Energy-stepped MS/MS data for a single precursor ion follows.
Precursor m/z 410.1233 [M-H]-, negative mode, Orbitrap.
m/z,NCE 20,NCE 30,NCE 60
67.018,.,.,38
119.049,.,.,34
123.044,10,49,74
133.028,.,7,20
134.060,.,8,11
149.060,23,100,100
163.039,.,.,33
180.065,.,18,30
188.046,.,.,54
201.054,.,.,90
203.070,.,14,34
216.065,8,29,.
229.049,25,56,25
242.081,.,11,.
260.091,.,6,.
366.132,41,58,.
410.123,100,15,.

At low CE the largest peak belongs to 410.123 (C22H20NO7-); by high CE, 149.060 (C9H9O2-) is largest.
Fragments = 366.132 C21H20NO5-; 242.081 C14H12NO3-; 229.049 C13H9O4-; 216.065 C12H10NO3-; 203.070 C12H11O3-; 201.054 C12H9O3-; 188.046 C11H8O3-; 180.065 C9H10NO3-
Formula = C22H21NO7
Class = Carboxylic acids and derivatives / Amino acids, peptides, and analogues
Smiles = Cc1cc(O)c2c(C)c(CC(=O)NC(Cc3ccc(O)cc3)C(=O)O)c(=O)oc2c1
Name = EiM07-29502
